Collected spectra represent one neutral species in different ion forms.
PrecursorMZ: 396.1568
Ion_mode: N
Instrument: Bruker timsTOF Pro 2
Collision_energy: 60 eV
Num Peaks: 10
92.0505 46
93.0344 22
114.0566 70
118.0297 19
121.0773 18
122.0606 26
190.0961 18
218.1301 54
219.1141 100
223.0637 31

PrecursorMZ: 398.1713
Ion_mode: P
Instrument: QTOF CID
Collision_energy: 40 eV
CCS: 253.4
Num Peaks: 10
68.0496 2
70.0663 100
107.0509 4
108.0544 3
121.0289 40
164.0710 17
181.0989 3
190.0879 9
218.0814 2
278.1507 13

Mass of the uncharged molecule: 397.1641 from 396.1568 as [M-H]-; 397.1640 from 398.1713 as [M+H]+.
formula	C21H23N3O5
fragments	from the [M-H]- precursor, 219.1141 C12H15N2O2-; 218.1301 C12H16N3O-; 122.0606 C7H8NO-; 93.0344 C6H5O-; 92.0505 C6H6N-
smiles	NC(=O)COc1cccc(CNC(=O)C2CCCN2C(=O)c2ccccc2O)c1
